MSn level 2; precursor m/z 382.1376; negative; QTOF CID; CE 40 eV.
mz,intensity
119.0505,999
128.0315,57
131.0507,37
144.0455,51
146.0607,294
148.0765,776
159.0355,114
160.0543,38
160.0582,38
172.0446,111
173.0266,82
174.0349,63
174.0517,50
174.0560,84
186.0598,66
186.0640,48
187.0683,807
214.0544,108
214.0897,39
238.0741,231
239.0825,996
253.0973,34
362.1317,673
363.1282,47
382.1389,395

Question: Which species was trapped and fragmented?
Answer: [M-H]-
Question: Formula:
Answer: C21H19F2N3O2
Question: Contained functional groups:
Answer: amide; phenol; benzene ring; pyrazole; aryl fluoride
Question: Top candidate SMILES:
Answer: Cc1nn(-c2ccc(F)cc2F)c(C)c1C(=O)N1CCc2ccc(O)cc2C1
Question: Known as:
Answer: 2-[1-(2,4-difluorophenyl)-3,5-dimethyl-1H-pyrazole-4-carbonyl]-1,2,3,4-tetrahydroisoquinolin-7-ol
